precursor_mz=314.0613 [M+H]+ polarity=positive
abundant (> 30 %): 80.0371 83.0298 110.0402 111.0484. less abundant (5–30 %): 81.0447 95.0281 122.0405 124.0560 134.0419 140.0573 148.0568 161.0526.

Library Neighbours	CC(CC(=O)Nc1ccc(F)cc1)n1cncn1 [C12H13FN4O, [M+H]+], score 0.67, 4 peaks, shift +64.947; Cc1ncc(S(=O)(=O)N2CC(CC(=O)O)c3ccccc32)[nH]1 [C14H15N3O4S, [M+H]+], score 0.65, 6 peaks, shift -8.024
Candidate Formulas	C12H9F6NO2 (+0.9 ppm), C12H12FN3O4S (+2.5 ppm), C13H13F2N3S2 (+6.8 ppm), C12H13ClFN5S (-7.7 ppm); 68 CHNOPSFCl formulas within 10 ppm
Formula	C12H12FN3O4S
Fragments	110.0402 C6H5FN+, 81.0447 C4H5N2+, 80.0371 C4H4N2+
Smiles	COC(=O)Cn1cc(S(=O)(=O)Nc2ccc(F)cc2)cn1
Instrument	Bruker timsTOF Pro 2
Collision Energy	60 eV
Ccs	170.0
